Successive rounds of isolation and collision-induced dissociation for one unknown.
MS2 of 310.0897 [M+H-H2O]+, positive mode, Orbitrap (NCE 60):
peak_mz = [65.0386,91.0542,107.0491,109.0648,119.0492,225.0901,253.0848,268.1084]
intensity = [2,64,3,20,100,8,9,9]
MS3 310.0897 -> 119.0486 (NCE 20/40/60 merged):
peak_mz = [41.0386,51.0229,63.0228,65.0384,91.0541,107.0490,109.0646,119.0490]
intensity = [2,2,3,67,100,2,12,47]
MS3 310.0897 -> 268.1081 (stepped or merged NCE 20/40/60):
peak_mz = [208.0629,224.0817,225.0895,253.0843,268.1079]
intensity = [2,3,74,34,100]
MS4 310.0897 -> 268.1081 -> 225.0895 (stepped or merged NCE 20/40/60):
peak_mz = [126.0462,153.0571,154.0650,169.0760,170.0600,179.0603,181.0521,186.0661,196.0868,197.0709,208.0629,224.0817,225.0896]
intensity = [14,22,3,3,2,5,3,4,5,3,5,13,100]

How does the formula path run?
C18H16NO2S+ -(C10H9NOS)-> C8H7O+
{"formula": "C18H17NO3S", "smiles": "Cc1ccccc1C(=O)NCC(O)c1ccc(-c2ccsc2)o1"}
